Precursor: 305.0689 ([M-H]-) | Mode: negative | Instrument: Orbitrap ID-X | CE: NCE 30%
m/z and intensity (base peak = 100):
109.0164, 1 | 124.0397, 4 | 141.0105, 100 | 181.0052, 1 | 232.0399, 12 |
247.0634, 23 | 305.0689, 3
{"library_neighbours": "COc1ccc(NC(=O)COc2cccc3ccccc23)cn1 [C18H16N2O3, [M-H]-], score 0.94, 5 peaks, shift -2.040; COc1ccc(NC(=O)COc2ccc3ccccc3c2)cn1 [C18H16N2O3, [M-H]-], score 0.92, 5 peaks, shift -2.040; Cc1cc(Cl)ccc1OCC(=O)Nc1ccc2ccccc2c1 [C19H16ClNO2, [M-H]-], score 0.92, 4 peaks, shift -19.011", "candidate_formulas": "C10H20F2O4S2 (-3.0 ppm), C15H15ClN2O3 (-3.1 ppm), C12H15FO8 (+3.5 ppm), C14H12F2N4S (+3.6 ppm); 33 CHNOPSFCl formulas within 5 ppm", "formula": "C15H15ClN2O3", "fragments": "247.0634 C13H12ClN2O-", "smiles": "c1cc(OC)ncc1NC(=O)COc1ccc(Cl)cc1C", "name": "2-(4-chloro-2-methylphenoxy)-N-(6-methoxy-3-pyridinyl)acetamide"}
